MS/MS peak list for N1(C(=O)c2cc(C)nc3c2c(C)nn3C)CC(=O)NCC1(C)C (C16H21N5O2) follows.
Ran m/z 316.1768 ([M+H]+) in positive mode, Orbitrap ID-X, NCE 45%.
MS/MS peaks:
#1 55.054: 38 = C4H7+
#2 72.081: 97 = C4H10N+
#3 160.087: 405 = C9H10N3+
#4 161.095: 170 = C9H11N3+
#5 162.102: 38 = C9H12N3+
#6 188.082: 510 = C10H10N3O+
#7 217.108: 1000 = C11H13N4O+
#8 316.177: 71 = C16H22N5O2+
